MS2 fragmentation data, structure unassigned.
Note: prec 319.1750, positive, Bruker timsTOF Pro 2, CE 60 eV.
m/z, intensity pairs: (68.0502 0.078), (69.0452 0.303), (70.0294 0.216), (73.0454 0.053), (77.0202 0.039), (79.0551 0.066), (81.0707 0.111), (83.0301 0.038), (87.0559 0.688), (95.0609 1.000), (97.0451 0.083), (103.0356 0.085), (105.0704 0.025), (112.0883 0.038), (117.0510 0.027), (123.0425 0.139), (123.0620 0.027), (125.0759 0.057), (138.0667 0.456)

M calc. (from [M+H]+): 319.1750 - 1.0073 = 318.1677 Da
Q: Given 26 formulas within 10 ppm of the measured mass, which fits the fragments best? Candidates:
C9H19FN10O2 +0.2 ppm, 100%
C10H23N8O2P -1.4 ppm, 93%
C14H21F3N4O +3.1 ppm, 100%
C13H23FN4O4 -8.2 ppm, 97%
The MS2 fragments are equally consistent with C14H21F3N4O and with C9H19FN10O2; C14H21F3N4O is the formula (+3.1 ppm, RDBE 5).
Interpreting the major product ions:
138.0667 C6H8N3O+, loss of C8H14F3N
123.0425 C5H6F3+, loss of C9H16N4O
95.0609 C5H7N2+, loss of C9H15F3N2O
87.0559 C3H7N2O+, loss of C11H15F3N2
81.0707 C6H9+, loss of C8H13F3N4O
70.0294 C3H4NO+, loss of C11H18F3N3
69.0452 C3H5N2+, loss of C11H17F3N2O
Output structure O=C(NCCn1cccn1)NC1CCCCC1CC(F)(F)F, formula C14H21F3N4O.
Note: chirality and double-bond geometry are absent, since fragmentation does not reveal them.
